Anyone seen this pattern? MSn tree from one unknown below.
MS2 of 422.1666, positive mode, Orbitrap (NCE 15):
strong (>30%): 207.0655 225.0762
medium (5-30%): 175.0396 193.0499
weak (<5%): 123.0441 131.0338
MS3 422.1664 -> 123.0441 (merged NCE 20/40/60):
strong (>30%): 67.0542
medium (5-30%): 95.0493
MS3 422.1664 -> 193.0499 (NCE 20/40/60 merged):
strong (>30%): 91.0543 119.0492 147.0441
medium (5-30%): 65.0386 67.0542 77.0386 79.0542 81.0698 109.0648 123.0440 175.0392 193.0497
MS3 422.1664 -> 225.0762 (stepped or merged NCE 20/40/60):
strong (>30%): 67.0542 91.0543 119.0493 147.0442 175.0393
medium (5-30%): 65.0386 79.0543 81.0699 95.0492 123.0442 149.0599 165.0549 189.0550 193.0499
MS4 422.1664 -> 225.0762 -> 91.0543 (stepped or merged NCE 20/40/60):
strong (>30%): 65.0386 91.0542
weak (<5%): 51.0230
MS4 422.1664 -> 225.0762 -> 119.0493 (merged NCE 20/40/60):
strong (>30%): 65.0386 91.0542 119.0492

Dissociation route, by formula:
C17H28NO11+ -(C10H21NO9)-> C7H7O2+
C17H28NO11+ -(C7H19NO7)-> C10H9O4+
C17H28NO11+ -(C6H15NO6)-> C11H13O5+ -(C4H6O5)-> C7H7+
C17H28NO11+ -(C6H15NO6)-> C11H13O5+ -(C3H6O4)-> C8H7O+
1. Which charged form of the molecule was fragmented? [M+NH4]+
2. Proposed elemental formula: C17H24O11
3. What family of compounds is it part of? Lipids and lipid-like molecules > Prenol lipids > Terpene glycosides
4. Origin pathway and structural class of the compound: Terpenoids; Monoterpenoids
5. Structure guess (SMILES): OC1C(CO)OC(OC2OC=C(C(=O)OC)C3C(O)C=C(CO)C23)C(O)C1O
6. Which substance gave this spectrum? Deacetylasperulosidic acid methyl ester
7. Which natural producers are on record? Gardenia jasminoides, Mussaenda pubescens and 9 more
